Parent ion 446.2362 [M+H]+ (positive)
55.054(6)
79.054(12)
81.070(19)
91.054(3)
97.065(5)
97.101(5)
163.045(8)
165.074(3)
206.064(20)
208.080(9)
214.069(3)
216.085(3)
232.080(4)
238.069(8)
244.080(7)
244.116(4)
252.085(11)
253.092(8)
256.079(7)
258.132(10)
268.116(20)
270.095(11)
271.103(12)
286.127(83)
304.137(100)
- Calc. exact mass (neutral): 445.2287
- What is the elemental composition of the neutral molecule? C25H35NO4S
- Sum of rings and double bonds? 9
- Predicted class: Organoheterocyclic compounds > Thiophenes > Thiophene carboxylic acids and derivatives
- Name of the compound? Lomibuvir
- Proposed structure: CC1CCC(C(=O)N(c2cc(C#CC(C)(C)C)sc2C(=O)O)C2CCC(O)CC2)CC1
- Which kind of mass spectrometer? Orbitrap ID-X, MSn scans merged into one pseudo-MS2
- Which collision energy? merged NCE 15/20/40/60
